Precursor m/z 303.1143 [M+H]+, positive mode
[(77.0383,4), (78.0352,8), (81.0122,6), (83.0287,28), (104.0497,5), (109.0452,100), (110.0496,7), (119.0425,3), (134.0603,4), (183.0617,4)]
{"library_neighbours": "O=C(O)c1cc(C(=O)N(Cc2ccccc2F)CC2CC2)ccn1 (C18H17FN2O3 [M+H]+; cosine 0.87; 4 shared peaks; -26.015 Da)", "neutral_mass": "302.1067", "formula": "C16H15FN2O3", "fragments": "134.0603 C8H8NO+; 109.0452 C7H6F+; 104.0497 C7H6N+; 77.0383 C6H5+", "diagnostic_ions": "109.0452 = fluorobenzyl; 77.0383 = phenyl", "name": "N'-[(4-fluorophenyl)methyl]-N-(4-methoxyphenyl)ethanediamide", "smiles": "COc1ccc(NC(=O)C(=O)NCc2ccc(F)cc2)cc1", "instrument": "Bruker timsTOF Pro 2", "collision_energy": "60 eV", "ccs": "165.6"}
